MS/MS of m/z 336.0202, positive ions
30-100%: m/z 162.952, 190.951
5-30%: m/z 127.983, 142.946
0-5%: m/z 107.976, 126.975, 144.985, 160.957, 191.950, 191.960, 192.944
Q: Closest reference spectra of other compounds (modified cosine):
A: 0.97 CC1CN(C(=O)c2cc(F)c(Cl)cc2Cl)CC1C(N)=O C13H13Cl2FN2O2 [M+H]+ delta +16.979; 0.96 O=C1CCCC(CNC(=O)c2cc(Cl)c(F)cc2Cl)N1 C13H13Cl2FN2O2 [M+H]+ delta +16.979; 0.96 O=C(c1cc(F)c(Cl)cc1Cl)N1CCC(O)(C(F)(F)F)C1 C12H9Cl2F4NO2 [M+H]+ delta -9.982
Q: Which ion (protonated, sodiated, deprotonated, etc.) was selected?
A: [M+H]+
Q: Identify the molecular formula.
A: C13H12Cl2FNO4
Q: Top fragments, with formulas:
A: 162.952 C6H2Cl2F+, 127.983 C6H2ClF+, 126.975 C6HClF+
Q: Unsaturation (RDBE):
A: 7
Q: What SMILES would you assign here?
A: COC(=O)C1CC(O)CN1C(=O)c1cc(F)c(Cl)cc1Cl
Q: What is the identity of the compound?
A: methyl (2S,4R)-1-(2,4-dichloro-5-fluorobenzoyl)-4-hydroxypyrrolidine-2-carboxylate
Q: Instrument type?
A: Bruker timsTOF Pro 2
Q: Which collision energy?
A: 60 eV
Q: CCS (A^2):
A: 166.3
